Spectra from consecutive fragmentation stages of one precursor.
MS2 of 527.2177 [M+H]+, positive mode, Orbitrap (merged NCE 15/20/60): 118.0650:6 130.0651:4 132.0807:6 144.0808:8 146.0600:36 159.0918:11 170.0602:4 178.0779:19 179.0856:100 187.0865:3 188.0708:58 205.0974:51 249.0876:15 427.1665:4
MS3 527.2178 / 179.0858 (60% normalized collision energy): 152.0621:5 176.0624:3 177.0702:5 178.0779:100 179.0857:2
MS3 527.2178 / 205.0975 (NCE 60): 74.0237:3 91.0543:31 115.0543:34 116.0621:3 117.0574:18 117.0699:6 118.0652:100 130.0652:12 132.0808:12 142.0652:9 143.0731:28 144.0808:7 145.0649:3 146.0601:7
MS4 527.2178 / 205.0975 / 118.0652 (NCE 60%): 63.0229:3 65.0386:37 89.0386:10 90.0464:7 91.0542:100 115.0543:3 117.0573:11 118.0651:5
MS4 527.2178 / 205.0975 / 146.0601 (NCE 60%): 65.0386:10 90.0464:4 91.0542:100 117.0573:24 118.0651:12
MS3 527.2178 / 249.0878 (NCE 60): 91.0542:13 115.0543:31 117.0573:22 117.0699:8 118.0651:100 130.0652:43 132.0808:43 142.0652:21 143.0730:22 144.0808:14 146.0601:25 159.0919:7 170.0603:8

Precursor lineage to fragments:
C31H31N2O6+, minus C17H20N2O6 gives C14H11+
C31H31N2O6+, minus C20H18O4 gives C11H13N2O2+, minus C3H5NO2 gives C8H8N+
C31H31N2O6+, minus C20H18O4 gives C11H13N2O2+, minus C2H5NO gives C9H8NO+
C31H31N2O6+, minus C19H18O2 gives C12H13N2O4+
formula	C31H30N2O6
class	Benzenoids > Fluorenes
smiles	CC(C)(C)OC(=O)n1cc(CC(NC(=O)OCC2c3ccccc3-c3ccccc32)C(=O)O)c2ccccc21
name	Fmoc-D-Trp(Boc)-OH
